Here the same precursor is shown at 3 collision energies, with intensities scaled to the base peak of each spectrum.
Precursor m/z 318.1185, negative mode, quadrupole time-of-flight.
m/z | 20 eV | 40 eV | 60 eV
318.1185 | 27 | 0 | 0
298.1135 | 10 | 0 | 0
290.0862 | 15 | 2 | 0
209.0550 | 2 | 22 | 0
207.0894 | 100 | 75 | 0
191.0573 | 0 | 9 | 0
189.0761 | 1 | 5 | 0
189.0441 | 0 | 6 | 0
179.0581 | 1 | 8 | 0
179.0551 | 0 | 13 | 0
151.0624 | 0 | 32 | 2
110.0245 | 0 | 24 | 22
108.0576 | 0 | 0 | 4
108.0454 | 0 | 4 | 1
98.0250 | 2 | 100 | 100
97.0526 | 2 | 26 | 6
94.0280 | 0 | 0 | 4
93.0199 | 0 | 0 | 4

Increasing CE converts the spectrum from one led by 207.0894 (C9H11N4O2-) to one led by 98.0250 (C4H4NO2-).
PRECURSOR_TYPE: [M-H]-
Write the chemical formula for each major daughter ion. 298.1135 C12H14F2N5O2-, 290.0862 C10H11F3N5O2-, 209.0550 C7H8F3N2O2-, 207.0894 C9H11N4O2-, 151.0624 C6H7N4O-, 110.0245 C5H4NO2-, 98.0250 C4H4NO2-
Which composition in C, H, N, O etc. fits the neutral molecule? C12H16F3N5O2
Can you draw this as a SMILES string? CCn1cnnc1CNC(=O)C1CC(=O)N(CC(F)(F)F)C1
